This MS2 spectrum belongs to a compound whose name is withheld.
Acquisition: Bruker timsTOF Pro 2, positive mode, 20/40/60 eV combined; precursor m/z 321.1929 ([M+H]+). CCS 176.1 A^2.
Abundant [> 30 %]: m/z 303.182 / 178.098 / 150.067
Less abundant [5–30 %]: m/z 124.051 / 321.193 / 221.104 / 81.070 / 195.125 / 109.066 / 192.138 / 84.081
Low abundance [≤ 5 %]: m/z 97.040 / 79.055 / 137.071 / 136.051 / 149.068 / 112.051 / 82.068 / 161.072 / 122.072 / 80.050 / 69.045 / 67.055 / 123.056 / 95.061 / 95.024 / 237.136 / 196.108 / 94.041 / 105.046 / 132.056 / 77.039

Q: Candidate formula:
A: C16H24N4O3
Q: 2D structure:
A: O=c1[nH]ccnc1N1CCCC(NC(=O)CC2(O)CCCC2)C1
